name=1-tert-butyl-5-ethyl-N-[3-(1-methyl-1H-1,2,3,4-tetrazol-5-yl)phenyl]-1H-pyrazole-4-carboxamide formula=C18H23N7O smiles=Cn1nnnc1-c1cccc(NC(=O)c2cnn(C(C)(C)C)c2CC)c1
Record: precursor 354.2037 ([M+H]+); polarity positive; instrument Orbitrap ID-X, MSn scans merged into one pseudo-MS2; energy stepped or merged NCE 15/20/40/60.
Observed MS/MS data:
mz = [56.0495, 57.0698, 69.0447, 90.0338, 92.0495, 93.0573, 95.0604, 97.0760, 108.0317, 118.0525, 123.0552, 133.0635, 133.0760, 134.0600, 148.0869, 159.0553, 241.1086, 255.1241, 270.1352, 298.1413];
RelativeIntensity = [6, 5, 10, 6, 4, 17, 7, 20, 4, 10, 63, 5, 28, 9, 44, 27, 18, 80, 6, 100];
